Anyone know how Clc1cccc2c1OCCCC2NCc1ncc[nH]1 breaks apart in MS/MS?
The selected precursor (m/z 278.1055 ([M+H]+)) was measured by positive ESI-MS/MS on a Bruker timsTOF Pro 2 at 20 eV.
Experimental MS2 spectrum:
278.105: 6% = C14H17ClN3O+
181.042: 100% = C10H10ClO+
146.073: 9%
145.065: 5% = C10H9O+
98.072: 89% = C4H8N3+
81.045: 58% = C4H5N2+
CCS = 157.3
